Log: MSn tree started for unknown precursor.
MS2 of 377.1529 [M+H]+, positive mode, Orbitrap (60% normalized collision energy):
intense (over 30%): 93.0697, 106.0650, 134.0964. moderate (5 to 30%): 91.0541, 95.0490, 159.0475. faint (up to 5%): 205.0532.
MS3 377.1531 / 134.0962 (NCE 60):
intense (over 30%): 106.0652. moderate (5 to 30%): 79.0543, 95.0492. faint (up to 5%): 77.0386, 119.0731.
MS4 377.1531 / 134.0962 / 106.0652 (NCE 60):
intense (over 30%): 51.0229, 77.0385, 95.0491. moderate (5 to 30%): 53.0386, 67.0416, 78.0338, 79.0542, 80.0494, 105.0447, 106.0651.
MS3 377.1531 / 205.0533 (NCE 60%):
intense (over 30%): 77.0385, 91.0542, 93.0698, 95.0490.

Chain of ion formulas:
C19H25N2O4S+, minus C10H13NO4S gives C9H12N+, minus C2H4 gives C7H8N+
{"formula": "C19H24N2O4S", "smiles": "O=C(NCC(=O)N1CCCc2ccccc21)C1CC12CCS(=O)(=O)CC2"}
